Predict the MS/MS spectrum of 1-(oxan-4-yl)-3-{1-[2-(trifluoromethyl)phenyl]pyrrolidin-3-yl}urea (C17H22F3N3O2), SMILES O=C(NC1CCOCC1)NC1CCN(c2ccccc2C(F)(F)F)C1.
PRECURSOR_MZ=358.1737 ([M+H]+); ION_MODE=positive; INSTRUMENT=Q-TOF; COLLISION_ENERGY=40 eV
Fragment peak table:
peak_list = {131.061: 5, 154.047: 2, 154.066: 3, 163.067: 2, 171.092: 8, 172.038: 9, 174.053: 3, 174.072: 4, 191.099: 3, 194.078: 16, 211.105: 6, 212.069: 3, 214.084: 100, 231.111: 5, 257.091: 13}
